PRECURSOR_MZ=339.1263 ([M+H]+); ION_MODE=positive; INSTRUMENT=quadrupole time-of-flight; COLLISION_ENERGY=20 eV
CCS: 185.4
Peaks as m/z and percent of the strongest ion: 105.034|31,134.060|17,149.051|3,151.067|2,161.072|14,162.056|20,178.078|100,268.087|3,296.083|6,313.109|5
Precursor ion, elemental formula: C18H16FN4O2+. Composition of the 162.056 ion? C9H8NO2+. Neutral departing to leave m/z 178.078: C9H7NO2. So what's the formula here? C18H15FN4O2. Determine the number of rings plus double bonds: 13. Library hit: N-[1-(2-fluorophenyl)-1H-pyrazol-4-yl]-2-(phenylformamido)acetamide. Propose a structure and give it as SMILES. O=C(CNC(=O)c1ccccc1)Nc1cnn(-c2ccccc2F)c1.
